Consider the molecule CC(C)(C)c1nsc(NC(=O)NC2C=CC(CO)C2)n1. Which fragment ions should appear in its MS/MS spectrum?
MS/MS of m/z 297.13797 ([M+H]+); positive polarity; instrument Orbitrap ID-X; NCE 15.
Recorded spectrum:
peak 79.05412 I=14, peak 114.09129 I=46, peak 158.07461 I=13, peak 184.05396 I=12, peak 201.08040 I=100, peak 297.13824 I=25
